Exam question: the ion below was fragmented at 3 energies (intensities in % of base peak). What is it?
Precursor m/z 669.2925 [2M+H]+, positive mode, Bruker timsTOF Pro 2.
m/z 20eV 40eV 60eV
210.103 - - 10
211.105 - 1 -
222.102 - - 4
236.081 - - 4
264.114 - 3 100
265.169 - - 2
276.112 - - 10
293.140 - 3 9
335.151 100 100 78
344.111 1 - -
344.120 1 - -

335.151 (C19H19N4O2+) is most intense at low collision energy but is overtaken by 264.114 (C16H14N3O+) at high collision energy.
formula	C19H18N4O2
smiles	CC(=O)N1CC(C(=O)Nc2cccc(-c3nc4ccccc4[nH]3)c2)C1
